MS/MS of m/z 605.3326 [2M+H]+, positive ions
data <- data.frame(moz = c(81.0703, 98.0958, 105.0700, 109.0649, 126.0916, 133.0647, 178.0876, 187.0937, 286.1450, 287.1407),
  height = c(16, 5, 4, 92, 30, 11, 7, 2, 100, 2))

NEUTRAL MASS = 302.1630
FORMULA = C17H22N2O3
FRAGMENTS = 286.1450 C17H20NO3+; 178.0876 C10H12NO2+; 133.0647 C9H9O+; 126.0916 C7H12NO+; 109.0649 C7H9O+; 105.0700 C8H9+; 98.0958 C6H12N+; 81.0703 C6H9+
GROUPS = amide, benzene ring
SMILES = NC(=O)C1CCCCC1NC(=O)C1CCOc2ccccc21
NAME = N-(2-carbamoylcyclohexyl)-3,4-dihydro-2H-1-benzopyran-4-carboxamide
INSTRUMENT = Bruker timsTOF Pro 2
COLLISION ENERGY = 60 eV
CCS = 238.4
